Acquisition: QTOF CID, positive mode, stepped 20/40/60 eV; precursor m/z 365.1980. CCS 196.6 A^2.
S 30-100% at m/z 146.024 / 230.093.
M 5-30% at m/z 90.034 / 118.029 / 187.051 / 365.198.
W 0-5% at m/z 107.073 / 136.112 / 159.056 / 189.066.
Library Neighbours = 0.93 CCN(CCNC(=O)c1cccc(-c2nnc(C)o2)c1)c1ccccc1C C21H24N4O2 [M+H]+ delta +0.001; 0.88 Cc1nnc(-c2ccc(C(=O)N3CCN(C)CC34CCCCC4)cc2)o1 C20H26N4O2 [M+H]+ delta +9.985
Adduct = [M+H]+
Candidate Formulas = C14H24N10S (+0.3 ppm), C21H24N4O2 (+2.2 ppm), C13H25F5N4O2 (+2.6 ppm), C17H32O6S (-3.4 ppm), C14H29FN6S2 (+7.7 ppm); 49 CHNOPSFCl formulas within 10 ppm
Formula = C21H24N4O2
Fragments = 230.093 C12H12N3O2+, 187.051 C10H7N2O2+, 159.056 C9H7N2O+, 118.029 C7H4NO+, 90.034 C6H4N+
Smiles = CCN(CCNC(=O)c1ccc(-c2nnc(C)o2)cc1)c1ccccc1C
